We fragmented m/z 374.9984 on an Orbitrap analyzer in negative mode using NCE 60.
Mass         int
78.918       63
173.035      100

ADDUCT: [M+HCOO]-
FORMULA: C15H11BrN2O2
FRAGMENTS: 173.035 C9H5N2O2-; 78.918 Br-
DIAGNOSTIC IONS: 78.918 = bromide
SMILES: O=C1Cc2cc(NC(=O)c3ccc(Br)cc3)ccc2N1
